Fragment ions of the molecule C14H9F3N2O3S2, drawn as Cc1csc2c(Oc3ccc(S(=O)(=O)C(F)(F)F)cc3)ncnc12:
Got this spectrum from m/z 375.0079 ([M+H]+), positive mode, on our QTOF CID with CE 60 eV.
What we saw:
76.031 5 C6H4+
85.011 3
103.042 9
112.022 15
139.009 7
140.017 100
142.013 4
150.002 4
166.020 2
167.028 20
213.048 5
241.044 5 C13H9N2OS+
242.051 53 C13H10N2OS+
244.049 4
